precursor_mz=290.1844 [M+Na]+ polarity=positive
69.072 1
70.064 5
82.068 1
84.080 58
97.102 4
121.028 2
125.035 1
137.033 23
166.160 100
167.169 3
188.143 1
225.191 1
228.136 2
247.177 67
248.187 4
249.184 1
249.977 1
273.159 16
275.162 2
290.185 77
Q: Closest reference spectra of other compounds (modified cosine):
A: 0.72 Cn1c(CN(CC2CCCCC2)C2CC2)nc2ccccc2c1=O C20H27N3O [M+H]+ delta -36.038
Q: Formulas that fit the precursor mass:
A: C7H25N9S (-0.7 ppm), C14H25N3O2 (+1.9 ppm), C11H26FN3O3 (-2.4 ppm), C9H26ClN7 (+5.1 ppm), C7H22FN9O (+7.7 ppm)
Q: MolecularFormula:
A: C14H25N3O2
Q: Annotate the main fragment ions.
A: 273.159 C14H22N2NaO2+, 247.177 C13H24N2NaO+, 166.160 C11H20N+, 137.033 C4H6N2NaO2+, 84.080 C5H10N+
Q: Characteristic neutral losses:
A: H3N (ammonia) to 273.159, CHNO (isocyanic acid) to 247.177
Q: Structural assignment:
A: C=CCN(CCC(=O)NC(N)=O)CC1CCCCC1
Q: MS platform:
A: Bruker timsTOF Pro 2
Q: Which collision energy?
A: 20/40/60 eV combined
Q: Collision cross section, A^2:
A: 176.8
